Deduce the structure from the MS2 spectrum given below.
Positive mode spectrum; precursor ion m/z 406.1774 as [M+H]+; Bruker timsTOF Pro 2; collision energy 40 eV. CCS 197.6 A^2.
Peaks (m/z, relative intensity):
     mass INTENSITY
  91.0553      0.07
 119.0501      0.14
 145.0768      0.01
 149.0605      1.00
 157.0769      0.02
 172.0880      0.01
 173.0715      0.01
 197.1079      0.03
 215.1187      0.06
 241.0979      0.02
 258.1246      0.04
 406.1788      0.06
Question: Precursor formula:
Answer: C23H24N3O4+
Question: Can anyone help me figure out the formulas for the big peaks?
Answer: 258.1246 C14H16N3O2+; 215.1187 C13H15N2O+; 149.0605 C9H9O2+; 119.0501 C8H7O+; 91.0553 C7H7+
Question: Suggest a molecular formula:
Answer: C23H23N3O4
Question: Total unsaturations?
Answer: 14
Question: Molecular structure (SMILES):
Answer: CC(NC(=O)C1CCOC1c1cnn(-c2ccccc2)c1)c1ccc2c(c1)OCO2
